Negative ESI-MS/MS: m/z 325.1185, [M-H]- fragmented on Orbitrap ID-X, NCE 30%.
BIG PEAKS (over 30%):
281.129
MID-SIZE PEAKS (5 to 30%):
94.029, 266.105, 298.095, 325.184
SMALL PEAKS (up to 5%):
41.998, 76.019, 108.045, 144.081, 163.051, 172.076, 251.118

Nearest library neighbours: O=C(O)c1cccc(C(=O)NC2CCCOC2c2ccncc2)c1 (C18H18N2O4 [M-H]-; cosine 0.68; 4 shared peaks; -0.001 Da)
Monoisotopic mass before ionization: 326.1267
Candidate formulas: C12H27N2O2PS2 (+1.9 ppm), C18H18N2O4 (-2.7 ppm), C17H21F2O2P (+3.2 ppm); 28 CHNOPSFCl formulas within 5 ppm
Suggest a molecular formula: C18H18N2O4
Fragmentation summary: 298.095 C16H14N2O4-, 281.129 C17H17N2O2-, 266.105 C16H14N2O2-, 251.118 C16H15N2O-, 172.076 C11H10NO-, 108.045 C6H6NO-, 94.029 C5H4NO-, 76.019 C5H2N-
Double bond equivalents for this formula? 11
Putative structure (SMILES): COc1cc(C(=O)O)nc(C(=O)NCC2(c3ccccc3)CC2)c1
